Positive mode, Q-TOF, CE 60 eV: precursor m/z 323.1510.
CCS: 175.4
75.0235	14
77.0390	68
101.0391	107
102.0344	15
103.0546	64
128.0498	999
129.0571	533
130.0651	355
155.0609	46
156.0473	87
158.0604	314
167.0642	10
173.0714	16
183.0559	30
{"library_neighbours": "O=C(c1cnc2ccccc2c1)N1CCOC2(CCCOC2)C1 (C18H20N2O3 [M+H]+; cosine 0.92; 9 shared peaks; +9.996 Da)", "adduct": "[M+H]+", "formula": "C18H18N4O2", "smiles": "O=C(c1cccc2ncccc12)N1CCCCCC1c1ncon1", "name": "5-[2-(1,2,4-oxadiazol-3-yl)azepane-1-carbonyl]quinoline"}
